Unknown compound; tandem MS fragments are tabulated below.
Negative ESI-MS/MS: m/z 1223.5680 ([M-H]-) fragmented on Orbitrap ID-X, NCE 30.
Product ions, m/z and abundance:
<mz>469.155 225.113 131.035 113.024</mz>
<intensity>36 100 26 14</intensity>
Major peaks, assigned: 469.155 C18H29O14-; 131.035 C5H7O4-; 113.024 C5H5O3-
What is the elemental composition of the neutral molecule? C57H92O28
Metabolite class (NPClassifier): Terpenoids > Triterpenoids > Oleanane triterpenoids
Predicted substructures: ester, alcohol, glycoside
Any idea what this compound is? Butyroside B
Which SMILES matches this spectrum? CC1OC(OC2C(OC(=O)C34CCC(C)(C)CC3C3=CCC5C6(C)CC(O)C(OC7OC(CO)C(O)C(O)C7O)C(C)(CO)C6C(O)CC5(C)C3(C)CC4O)OCC(O)C2O)C(O)C(O)C1OC1OCC(O)C(OC2OCC(O)(CO)C2O)C1O
